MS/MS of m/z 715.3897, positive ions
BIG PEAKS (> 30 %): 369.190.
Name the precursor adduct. [2M+Na]+
Provide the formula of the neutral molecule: C18H26N4O3
Instrument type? Bruker timsTOF Pro 2
Which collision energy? 20 eV
Collision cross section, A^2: 254.7
